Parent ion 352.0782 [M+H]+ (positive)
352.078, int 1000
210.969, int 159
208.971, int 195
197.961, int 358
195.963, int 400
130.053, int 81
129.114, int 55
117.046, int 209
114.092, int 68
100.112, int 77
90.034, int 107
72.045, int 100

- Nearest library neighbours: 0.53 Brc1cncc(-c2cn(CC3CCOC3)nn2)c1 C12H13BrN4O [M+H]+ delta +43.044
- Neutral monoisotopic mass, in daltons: 351.0695
- State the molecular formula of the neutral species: C14H18BrN5O
- Assign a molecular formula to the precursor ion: C14H19BrN5O+
- Exercise: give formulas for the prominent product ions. 114.092 C6H12NO+, 100.112 C6H14N+, 72.045 C3H6NO+
- Deduced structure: CC(C)(C)CNC(=O)Cn1cc(-c2cncc(Br)c2)nn1
- Which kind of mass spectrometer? Bruker timsTOF Pro 2
- Which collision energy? 20/40/60 eV combined
- CCS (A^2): 188.6
